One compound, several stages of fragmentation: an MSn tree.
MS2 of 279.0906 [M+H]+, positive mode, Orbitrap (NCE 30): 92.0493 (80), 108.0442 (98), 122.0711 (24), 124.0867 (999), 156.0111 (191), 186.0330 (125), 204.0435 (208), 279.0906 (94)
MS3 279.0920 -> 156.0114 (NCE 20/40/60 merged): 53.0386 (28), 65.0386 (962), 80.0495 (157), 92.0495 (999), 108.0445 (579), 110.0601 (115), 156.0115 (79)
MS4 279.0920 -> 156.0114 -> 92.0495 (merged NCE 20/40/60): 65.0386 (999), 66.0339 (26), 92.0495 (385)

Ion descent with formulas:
C12H15N4O2S+ -(C6H9N3)-> C6H6NO2S+ -(O2S)-> C6H6N+
Candidate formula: C12H14N4O2S. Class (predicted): Benzenesulfonamides. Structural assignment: Cc1cc(NS(=O)(=O)c2ccc(N)cc2)nc(C)n1. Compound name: Sulfisomidine.
